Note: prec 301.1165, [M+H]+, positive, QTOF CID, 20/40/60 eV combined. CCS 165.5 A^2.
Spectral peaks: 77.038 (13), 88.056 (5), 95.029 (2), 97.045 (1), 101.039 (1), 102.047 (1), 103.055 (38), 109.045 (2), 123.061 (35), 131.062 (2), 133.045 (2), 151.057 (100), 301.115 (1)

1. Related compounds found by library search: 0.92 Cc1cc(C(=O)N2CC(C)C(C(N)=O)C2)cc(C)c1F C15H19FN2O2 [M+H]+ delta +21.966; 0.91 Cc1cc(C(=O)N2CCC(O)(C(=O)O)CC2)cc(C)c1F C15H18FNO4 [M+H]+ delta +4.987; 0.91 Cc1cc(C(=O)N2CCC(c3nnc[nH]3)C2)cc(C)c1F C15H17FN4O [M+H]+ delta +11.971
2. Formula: C14H15F3N2O2
3. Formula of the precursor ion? C14H16F3N2O2+
4. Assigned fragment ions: 123.061 C8H8F+, 103.055 C8H7+, 77.038 C6H5+
5. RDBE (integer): 7
6. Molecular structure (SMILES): O=C(NC1CC(F)(F)C1)NC1CCOc2ccc(F)cc21
